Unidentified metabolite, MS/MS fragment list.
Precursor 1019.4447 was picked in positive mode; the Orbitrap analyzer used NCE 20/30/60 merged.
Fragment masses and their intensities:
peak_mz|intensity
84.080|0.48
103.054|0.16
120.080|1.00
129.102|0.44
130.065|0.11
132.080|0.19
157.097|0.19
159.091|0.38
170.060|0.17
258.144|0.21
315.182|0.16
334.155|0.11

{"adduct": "[M+H]+", "precursor_ion": "C49H67N10O10S2+", "fragments": "159.091 C10H11N2+; 132.080 C9H10N+; 130.065 C9H8N+; 120.080 C8H10N+; 103.054 C8H7+", "diagnostic_ions": "159.091 = tryptophan immonium, 130.065 = indolylmethyl (quinolinium), 120.080 = phenylalanine immonium", "formula": "C49H66N10O10S2", "smiles": "CC(O)C(CO)NC(=O)C1CSSCC(NC(=O)C(N)Cc2ccccc2)C(=O)NC(Cc2ccccc2)C(=O)NC(Cc2c[nH]c3ccccc23)C(=O)NC(CCCCN)C(=O)NC(C(C)O)C(=O)N1", "name": "Octreotide"}
